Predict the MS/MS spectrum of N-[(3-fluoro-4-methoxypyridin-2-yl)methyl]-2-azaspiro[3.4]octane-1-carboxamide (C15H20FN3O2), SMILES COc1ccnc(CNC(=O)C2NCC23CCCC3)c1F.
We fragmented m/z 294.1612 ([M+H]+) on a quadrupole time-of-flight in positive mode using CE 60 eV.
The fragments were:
│ mz │ Intensity │
│ 140.0509 │ 100 │
│ 79.0546 │ 63 │
│ 77.0391 │ 48 │
│ 81.0702 │ 33 │
│ 110.0968 │ 29 │
│ 128.0509 │ 20 │
│ 78.0343 │ 20 │
│ 106.0296 │ 18 │
CCS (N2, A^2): 249.9
